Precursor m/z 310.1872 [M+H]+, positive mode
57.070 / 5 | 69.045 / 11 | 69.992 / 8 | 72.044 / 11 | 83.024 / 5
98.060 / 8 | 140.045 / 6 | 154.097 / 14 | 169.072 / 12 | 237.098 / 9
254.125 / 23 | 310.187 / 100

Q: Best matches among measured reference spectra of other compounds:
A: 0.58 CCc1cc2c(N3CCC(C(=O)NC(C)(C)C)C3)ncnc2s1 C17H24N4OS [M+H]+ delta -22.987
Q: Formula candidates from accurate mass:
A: C12H25F2N5S (+0.2 ppm), C14H23N5O3 (-0.5 ppm), C14H31NO2S2 (+1.0 ppm); 6 CHNOPSFCl formulas within 5 ppm
Q: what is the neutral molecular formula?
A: C14H23N5O3
Q: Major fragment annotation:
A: 254.125 C10H16N5O3+; 237.098 C10H13N4O3+; 169.072 C6H9N4O2+; 98.060 C5H8NO+; 72.044 C3H6NO+
Q: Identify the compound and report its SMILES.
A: COc1nc(OC)nc(N2CCC(C(=O)NC(C)(C)C)C2)n1
Q: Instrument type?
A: Orbitrap ID-X, MSn scans merged into one pseudo-MS2
Q: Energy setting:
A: stepped or merged NCE 20/40/45/60
